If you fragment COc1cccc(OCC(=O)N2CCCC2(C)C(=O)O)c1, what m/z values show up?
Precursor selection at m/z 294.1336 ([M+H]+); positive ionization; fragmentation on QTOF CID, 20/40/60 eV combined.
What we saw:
peaks = {77.0389: (31, "C6H5+"), 84.0811: (34, "C5H10N+"), 92.0260: (23, "C6H4O+"), 107.0495: (41, "C7H7O+"), 109.0653: (17, "C7H9O+"), 112.0761: (8, "C6H10NO+"), 114.0918: (8, "C6H12NO+"), 137.0603: (49, "C8H9O2+"), 142.0867: (11, "C7H12NO2+"), 220.1338: (54, "C13H18NO2+"), 248.1287: (100, "C14H18NO3+"), 294.1340: (31, "C15H20NO5+")}
